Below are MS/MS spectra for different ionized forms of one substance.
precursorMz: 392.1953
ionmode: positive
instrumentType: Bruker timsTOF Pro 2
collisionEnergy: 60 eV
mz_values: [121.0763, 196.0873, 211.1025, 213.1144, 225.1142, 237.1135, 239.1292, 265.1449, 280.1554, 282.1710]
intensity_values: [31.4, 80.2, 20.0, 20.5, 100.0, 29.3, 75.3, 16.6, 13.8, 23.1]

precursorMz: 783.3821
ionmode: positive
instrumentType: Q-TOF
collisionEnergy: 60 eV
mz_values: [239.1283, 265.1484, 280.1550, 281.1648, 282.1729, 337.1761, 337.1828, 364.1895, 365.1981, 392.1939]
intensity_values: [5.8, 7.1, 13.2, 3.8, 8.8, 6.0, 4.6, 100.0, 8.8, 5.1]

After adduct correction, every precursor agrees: 391.1880 from 392.1953 as [M+H]+; 391.1874 from 783.3821 as [2M+H]+.
Composition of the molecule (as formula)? C19H21N9O
Label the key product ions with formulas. from the [2M+H]+ precursor, 392.1939 C19H22N9O+; 280.1550 C16H18N5+; 239.1283 C14H15N4+
Resolved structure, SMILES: O=C(Cn1cnnn1)N1CCN(c2nc(-c3cccnc3)nc3c2CCC3)CC1
